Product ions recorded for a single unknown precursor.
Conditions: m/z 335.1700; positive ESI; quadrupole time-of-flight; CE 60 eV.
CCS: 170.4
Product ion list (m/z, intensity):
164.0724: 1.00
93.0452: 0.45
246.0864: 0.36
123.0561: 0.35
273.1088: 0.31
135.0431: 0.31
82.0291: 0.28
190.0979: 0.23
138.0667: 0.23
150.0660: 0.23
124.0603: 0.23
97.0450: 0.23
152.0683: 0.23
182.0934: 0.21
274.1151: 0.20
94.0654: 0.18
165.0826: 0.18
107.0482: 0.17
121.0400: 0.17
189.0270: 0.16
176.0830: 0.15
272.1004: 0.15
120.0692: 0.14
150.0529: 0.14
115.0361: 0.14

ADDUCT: [M+H]+
NEUTRAL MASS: 334.1617
PRECURSOR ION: C14H22F3N4O2+
FRAGMENTS: 246.0864 C10H11F3N3O+; 190.0979 C10H12N3O+; 93.0452 C5H5N2+
FORMULA: C14H21F3N4O2
RDBE: 5
GROUPS: methoxy, primary amine, aniline nitrogen, piperidine, pyrimidine, trifluoromethyl
SMILES: COCc1nc(OC)cc(N2CCC(C(F)(F)F)C(CN)C2)n1
NAME: 1-{1-[6-methoxy-2-(methoxymethyl)pyrimidin-4-yl]-4-(trifluoromethyl)piperidin-3-yl}methanamine
